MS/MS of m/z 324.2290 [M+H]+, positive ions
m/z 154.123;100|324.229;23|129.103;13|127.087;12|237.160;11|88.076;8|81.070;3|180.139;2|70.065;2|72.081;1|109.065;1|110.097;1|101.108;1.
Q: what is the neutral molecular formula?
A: C17H29N3O3
Q: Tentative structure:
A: C1(=O)CN(C(=O)CC2(N3CCOCC3)CCCC2)CC(C)N1C
Q: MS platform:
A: Bruker timsTOF Pro 2
Q: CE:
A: 20/40/60 eV combined
Q: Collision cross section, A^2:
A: 180.1
